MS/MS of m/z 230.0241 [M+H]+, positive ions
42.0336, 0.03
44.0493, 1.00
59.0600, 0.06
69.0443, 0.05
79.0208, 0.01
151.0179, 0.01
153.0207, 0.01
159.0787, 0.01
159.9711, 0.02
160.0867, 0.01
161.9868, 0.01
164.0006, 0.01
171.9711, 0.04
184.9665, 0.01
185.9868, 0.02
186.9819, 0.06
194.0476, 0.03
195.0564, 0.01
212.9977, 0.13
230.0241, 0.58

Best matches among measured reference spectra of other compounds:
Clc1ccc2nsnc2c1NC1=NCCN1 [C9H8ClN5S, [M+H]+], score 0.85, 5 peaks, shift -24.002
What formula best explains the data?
C9H9Cl2N3
Which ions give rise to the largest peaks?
212.9977 C9H7Cl2N2+; 186.9819 C7H5Cl2N2+; 171.9711 C7H4Cl2N+; 69.0443 C3H5N2+; 44.0493 C2H6N+
Molecule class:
Halobenzenes
SMILES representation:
Clc1cccc(Cl)c1NC1=NCCN1
Name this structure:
clonidine
MS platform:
Orbitrap ID-X
Energy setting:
45% (normalized)
